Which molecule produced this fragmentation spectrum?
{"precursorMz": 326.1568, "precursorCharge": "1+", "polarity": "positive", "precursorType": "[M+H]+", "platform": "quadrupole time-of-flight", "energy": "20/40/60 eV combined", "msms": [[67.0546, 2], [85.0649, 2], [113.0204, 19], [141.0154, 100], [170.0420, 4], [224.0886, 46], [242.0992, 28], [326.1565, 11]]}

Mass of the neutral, [M+H]+ basis: 326.1568 - 1.0073 = 325.1495 Da
Candidate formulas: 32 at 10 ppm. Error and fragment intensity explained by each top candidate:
C12H27N3O3S2 +0.4 ppm, 100%
C12H19N7O4 -1.0 ppm, 100%
C17H21F2NO3 +1.8 ppm, 100%
C11H23N3O8 +3.1 ppm, 100%
C10H24N5O5P -6.1 ppm, 100%
The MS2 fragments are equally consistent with C17H21F2NO3 and with C12H19N7O4; C17H21F2NO3 is the formula (+1.8 ppm, RDBE 7).
Explained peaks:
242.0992 C12H14F2NO2+, loss of C5H8O
224.0886 C12H12F2NO+, loss of C5H10O2
170.0420 C8H6F2NO+, loss of C9H16O2
141.0154 C7H3F2O+, loss of C10H19NO2
113.0204 C6H3F2+, loss of C11H19NO3
Structural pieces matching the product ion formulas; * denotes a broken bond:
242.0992 *OC1CCN(C(=O)c2cccc(F)c2F)CC1
224.0886 *C1CCN(C(=O)c2cccc(F)c2F)CC1
141.0154 *C(=O)c1cccc(F)c1F
113.0204 *c1cccc(F)c1F
This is 1-(2,3-difluorobenzoyl)-4-(oxan-4-yloxy)piperidine (C17H21F2NO3): O=C(c1cccc(F)c1F)N1CCC(OC2CCOCC2)CC1
